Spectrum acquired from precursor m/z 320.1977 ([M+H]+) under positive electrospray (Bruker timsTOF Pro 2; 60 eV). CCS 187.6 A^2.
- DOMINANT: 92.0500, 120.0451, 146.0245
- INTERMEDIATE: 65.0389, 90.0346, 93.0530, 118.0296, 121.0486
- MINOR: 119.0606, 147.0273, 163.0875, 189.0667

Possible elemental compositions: C17H25N3O3 (+2.6 ppm), C17H28ClF2N (+8.1 ppm), C14H26F5NO (-9.5 ppm); 17 CHNOPSFCl formulas within 10 ppm
Anyone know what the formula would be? C17H25N3O3
Putative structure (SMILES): CC(C)NC(=O)Nc1ccc(C(=O)N2CCOCC2(C)C)cc1
